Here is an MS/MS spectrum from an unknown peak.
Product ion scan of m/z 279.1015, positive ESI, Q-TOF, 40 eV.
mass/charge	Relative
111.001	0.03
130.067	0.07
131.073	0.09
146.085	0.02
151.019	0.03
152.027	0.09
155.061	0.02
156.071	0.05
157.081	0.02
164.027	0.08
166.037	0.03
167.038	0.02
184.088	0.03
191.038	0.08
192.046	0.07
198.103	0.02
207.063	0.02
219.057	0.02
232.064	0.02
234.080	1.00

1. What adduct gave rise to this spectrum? [M+H]+
2. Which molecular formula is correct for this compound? C13H15ClN4O
3. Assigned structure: Cc1cc(NC(C)C(N)=O)nn1-c1cccc(Cl)c1
